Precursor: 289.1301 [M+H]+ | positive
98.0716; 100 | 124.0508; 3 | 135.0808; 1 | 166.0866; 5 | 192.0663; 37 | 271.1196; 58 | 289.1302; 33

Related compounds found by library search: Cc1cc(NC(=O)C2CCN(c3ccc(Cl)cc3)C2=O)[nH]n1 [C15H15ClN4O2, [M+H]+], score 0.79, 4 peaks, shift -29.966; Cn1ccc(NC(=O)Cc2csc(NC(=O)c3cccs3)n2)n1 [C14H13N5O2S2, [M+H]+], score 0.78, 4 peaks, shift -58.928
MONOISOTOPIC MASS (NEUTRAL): 288.1222
Which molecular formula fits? C14H16N4O3
How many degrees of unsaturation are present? 9
Any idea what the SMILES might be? CCC(=O)Nc1ccc(O)c(C(=O)Nc2ccn(C)n2)c1
Instrument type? Bruker timsTOF Pro 2
Energy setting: 20 eV
CCS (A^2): 171.8
